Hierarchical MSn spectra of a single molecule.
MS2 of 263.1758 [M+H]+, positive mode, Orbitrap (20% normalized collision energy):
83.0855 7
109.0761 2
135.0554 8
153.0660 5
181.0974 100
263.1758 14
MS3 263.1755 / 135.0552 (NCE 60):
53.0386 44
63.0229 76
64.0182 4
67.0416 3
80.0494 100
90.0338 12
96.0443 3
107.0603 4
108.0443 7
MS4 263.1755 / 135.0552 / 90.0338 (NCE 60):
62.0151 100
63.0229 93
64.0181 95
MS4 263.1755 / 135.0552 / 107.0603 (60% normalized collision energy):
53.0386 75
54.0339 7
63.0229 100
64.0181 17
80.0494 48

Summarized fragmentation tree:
C15H23N2O2+, minus C8H16O gives C7H7N2O+, minus CH3NO gives C6H4N+
C15H23N2O2+, minus C8H16O gives C7H7N2O+, minus CO gives C6H7N2+
Assigned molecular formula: C15H22N2O2
Known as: Ferrostatin-1
Structure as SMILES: CCOC(=O)c1ccc(NC2CCCCC2)c(N)c1
